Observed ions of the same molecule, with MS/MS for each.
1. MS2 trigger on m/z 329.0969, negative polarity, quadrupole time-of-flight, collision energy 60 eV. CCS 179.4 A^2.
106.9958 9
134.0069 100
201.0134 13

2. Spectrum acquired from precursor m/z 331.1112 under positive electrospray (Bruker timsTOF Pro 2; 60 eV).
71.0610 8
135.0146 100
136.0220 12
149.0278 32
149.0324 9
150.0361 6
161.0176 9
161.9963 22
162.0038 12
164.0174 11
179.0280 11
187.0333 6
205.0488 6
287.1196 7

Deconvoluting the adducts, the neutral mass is 330.1042 from 329.0969 as [M-H]-; 330.1039 from 331.1112 as [M+H]+.
formula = C17H18N2O3S
fragments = from the [M-H]- precursor, 201.0134 C10H5N2OS-, 134.0069 C7H4NS-
smiles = O=C(O)C1CC2CCCCC2N1C(=O)c1ccc2ncsc2c1
